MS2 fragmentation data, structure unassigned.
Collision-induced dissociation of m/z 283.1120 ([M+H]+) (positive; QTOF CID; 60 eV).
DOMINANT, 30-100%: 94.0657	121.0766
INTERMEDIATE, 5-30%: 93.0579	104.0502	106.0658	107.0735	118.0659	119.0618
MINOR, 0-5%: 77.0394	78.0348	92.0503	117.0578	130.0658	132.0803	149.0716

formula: C13H18N2O3S
smiles: Cc1cnccc1CNC(=O)C1(S(C)(=O)=O)CCC1
name: 1-methanesulfonyl-N-[(3-methylpyridin-4-yl)methyl]cyclobutane-1-carboxamide
